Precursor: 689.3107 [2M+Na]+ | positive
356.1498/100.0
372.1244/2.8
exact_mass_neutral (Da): 333.1601. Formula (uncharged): C16H20FN5O2. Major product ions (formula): 356.1498 C16H20FN5NaO2+. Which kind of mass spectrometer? Bruker timsTOF Pro 2. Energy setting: 20/40/60 eV combined. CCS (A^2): 237.1.
